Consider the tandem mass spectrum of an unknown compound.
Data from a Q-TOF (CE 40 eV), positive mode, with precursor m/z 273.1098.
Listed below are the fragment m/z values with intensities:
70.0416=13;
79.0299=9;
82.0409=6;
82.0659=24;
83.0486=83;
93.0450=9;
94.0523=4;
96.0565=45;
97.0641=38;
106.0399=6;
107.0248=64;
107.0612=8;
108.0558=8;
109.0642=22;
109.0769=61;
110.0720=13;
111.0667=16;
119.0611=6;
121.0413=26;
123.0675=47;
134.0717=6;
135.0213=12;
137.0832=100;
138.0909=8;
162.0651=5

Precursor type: [M+H]+
Chemical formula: C12H12N6O2
Predicted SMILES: c1(-c2noc(C3Cn4cnnc4CN3C)n2)ccco1
Annotated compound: 3-(furan-2-yl)-5-{7-methyl-5H,6H,7H,8H-[1,2,4]triazolo[4,3-a]pyrazin-6-yl}-1,2,4-oxadiazole
